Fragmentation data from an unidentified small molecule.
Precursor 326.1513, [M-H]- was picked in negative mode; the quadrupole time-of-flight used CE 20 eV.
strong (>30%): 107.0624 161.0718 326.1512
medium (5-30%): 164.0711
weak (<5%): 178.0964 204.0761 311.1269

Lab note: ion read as [M-H]-, so M = 326.1513 + 1.0073 = 327.1586 Da.
Elemental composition C18H21N3O3 (+0.9 ppm, RDBE 10), picked from 37 formulas within 10 ppm.
Working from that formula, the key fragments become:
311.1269 C17H17N3O3-, loss of a methyl radical (CH3)
204.0761 C10H10N3O2-, loss of C8H10O
178.0964 C9H12N3O-, loss of C9H8O2
164.0711 C9H10NO2-, loss of C9H10N2O
161.0718 C9H9N2O-, loss of C9H11NO2
107.0624 C6H7N2-, loss of C12H13NO3
Annotation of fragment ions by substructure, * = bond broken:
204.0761 *C(=O)NCCC(=O)Nc1cccc(C)n1
178.0964 *NCCC(=O)Nc1cccc(C)n1
164.0711 *NC(=O)C(OC)c1ccccc1
161.0718 *CCC(=O)Nc1cccc(C)n1
Confirmed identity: 3-(2-methoxy-2-phenylacetamido)-N-(6-methylpyridin-2-yl)propanamide, C18H21N3O3, C(=O)(CCNC(=O)C(OC)c1ccccc1)Nc1cccc(C)n1
